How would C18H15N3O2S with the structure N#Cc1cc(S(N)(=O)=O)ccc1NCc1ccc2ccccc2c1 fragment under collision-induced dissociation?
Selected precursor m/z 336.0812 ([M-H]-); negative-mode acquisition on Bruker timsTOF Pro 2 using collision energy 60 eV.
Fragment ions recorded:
Ion m/z:
77.9651 79.9807 102.0345 104.0376 113.0142 114.0222 115.0300 117.0451 127.0296 127.0553 129.0459 153.9964 167.9992 181.0081 255.0927 271.0870
relative abundance:
30 35 18 58 24 14 100 11 8 15 35 34 10 10 27 23
Collision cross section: 184.1
